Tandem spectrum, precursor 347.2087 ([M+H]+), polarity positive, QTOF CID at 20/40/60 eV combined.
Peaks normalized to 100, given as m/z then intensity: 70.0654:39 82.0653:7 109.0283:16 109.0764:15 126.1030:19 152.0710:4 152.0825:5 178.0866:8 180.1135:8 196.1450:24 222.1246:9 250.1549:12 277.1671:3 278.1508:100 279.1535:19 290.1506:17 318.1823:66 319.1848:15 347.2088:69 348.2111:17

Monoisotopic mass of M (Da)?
346.2005
Fragment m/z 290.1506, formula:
C15H20N3O3+
Which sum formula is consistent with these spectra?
C18H26N4O3
Which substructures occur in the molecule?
amide; lactam; piperidine
What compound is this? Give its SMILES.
CC(C)c1nc(C2CCN(C(=O)C3CC(=O)N(C4CC4)C3)CC2)no1
